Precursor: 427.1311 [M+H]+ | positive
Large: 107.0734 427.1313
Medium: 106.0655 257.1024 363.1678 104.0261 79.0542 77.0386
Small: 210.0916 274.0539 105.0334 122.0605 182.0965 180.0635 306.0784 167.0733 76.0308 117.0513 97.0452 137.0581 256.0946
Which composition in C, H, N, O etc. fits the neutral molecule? C20H21F3N2O3S
What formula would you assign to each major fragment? 107.0734 C7H9N+, 106.0655 C7H8N+, 104.0261 C7H4O+, 79.0542 C6H7+, 77.0386 C6H5+
What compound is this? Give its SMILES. Cc1cccc(NS(=O)(=O)c2cccc(C(=O)N3CCCC(C(F)(F)F)C3)c2)c1
Give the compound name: N-(3-methylphenyl)-3-[3-(trifluoromethyl)piperidine-1-carbonyl]benzene-1-sulfonamide
Instrument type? Bruker timsTOF Pro 2
Collision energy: 20/40/60 eV combined
Collision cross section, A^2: 190.5
